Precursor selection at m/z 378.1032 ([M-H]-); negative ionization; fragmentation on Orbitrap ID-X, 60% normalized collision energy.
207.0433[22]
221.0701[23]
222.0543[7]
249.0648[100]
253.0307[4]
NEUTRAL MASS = 379.1103
CANDIDATE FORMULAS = C19H17N5O2S (+0.5 ppm), C13H24F3NO4S2 (+1.6 ppm), C15H23Cl2F4NO (+3.1 ppm); 59 CHNOPSFCl formulas within 5 ppm
FORMULA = C19H17N5O2S
SMILES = N#Cc1c(N)nc(SCC(N)=O)c(C#N)c1-c1ccc(OCC2CC2)cc1
NAME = BAY 60-6583
